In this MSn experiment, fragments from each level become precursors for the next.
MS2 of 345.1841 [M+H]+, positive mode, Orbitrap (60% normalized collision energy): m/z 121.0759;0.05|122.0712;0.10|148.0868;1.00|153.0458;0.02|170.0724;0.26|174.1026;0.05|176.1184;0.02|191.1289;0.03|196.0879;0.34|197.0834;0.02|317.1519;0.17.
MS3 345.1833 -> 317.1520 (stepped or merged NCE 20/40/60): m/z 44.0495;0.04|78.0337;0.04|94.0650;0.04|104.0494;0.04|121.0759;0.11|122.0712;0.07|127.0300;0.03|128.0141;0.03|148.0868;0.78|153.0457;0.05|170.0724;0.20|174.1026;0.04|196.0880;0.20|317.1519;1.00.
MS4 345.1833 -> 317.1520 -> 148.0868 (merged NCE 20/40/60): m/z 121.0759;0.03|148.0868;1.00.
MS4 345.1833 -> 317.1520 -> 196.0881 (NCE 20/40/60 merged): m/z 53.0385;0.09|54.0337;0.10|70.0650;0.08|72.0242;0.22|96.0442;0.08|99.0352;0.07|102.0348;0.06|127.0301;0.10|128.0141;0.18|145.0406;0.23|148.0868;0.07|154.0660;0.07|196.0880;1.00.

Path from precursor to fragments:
C17H22FN6O+ -(C2H4)-> C15H18FN6O+ -(C7H8FN3O)-> C8H10N3+
C17H22FN6O+ -(C2H4)-> C15H18FN6O+ -(C6H7N3)-> C9H11FN3O+
What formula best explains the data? C17H21FN6O
Structure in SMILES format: Cc1nc(N2CCN(c3cc(C4CCC4)ncn3)CC2)[nH]c(=O)c1F
